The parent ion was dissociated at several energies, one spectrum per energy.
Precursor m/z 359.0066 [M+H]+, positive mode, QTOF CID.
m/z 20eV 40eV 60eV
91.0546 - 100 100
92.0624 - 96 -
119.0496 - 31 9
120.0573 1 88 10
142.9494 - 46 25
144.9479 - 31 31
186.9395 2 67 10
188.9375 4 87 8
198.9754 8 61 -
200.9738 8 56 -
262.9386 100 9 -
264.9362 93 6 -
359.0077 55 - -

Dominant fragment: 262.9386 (C8H8BrO3S+) at low energy, 91.0546 (C7H7+) at high energy.
FRAGMENTS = 262.9386 C8H8BrO3S+, 198.9754 C8H8BrO+, 142.9494 C5H4Br+, 120.0573 C8H8O+, 119.0496 C8H7O+, 92.0624 C7H8+, 91.0546 C7H7+
FORMULA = C13H15BrN2O3S
SMILES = CCOc1cc(S(=O)(=O)n2ccnc2CC)ccc1Br
